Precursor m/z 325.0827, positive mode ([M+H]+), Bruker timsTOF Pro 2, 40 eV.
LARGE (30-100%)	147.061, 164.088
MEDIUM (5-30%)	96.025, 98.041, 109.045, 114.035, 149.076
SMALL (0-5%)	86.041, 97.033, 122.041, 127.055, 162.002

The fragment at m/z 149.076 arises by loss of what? C5H5FN2O2S
Neutral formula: C15H14F2N2O2S
Annotated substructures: sulfonamide, benzene ring, pyridine, pyrrolidine, aryl fluoride
Which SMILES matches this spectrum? O=S(=O)(c1cncc(F)c1)N1CCCC1c1cccc(F)c1
